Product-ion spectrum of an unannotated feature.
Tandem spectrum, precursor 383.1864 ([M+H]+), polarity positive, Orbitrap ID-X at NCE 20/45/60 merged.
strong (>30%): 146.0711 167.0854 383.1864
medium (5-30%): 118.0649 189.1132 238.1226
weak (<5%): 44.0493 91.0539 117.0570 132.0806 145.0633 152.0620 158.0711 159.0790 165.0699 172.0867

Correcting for [M+H]+, the parent compound comes out at 383.1864 - 1.0073 = 382.1791 Da.
Got 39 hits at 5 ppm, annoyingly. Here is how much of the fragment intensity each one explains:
C14H20F2N10O +0.4 ppm, 100%
C24H22N4O -0.6 ppm, 100%
C16H24ClFN8 -1.4 ppm, 98%
C21H23FN4O2 -3.6 ppm, 100%
Candidate C24H22N4O preferred (-0.6 ppm, RDBE 16); candidates such as C14H20F2N10O achieve the same coverage only with more heteroatom kinds.
Main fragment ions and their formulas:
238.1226 C16H16NO+, loss of C8H7N3
189.1132 C10H13N4+, loss of C14H10O
167.0854 C13H11+, loss of C11H12N4O
146.0711 C8H8N3+, loss of C16H15NO
118.0649 C8H8N+, loss of C16H15N3O
Conclusion: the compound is O=C(NCCn1cc(-c2cccnc2)cn1)C(c1ccccc1)c1ccccc1, formula C24H22N4O.
